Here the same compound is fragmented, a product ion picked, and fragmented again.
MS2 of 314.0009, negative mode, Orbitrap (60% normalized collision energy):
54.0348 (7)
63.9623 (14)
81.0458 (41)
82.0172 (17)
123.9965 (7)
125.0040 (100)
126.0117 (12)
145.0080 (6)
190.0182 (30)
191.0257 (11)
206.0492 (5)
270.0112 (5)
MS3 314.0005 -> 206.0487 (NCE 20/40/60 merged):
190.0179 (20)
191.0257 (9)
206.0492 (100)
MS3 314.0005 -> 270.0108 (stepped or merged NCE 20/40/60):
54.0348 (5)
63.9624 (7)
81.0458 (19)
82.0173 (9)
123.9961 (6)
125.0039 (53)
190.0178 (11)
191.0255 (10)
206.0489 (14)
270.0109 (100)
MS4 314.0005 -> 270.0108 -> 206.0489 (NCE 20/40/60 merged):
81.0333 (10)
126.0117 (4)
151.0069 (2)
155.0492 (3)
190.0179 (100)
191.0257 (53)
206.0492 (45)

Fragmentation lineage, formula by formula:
C11H9ClN3O4S- -(CO2)-> C10H9ClN3O2S-
Which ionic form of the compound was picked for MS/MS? [M-H]-. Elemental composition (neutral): C11H10ClN3O4S. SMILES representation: c1cc(NS(=O)(=O)c2ccnn2C)c(C(=O)O)cc1Cl.
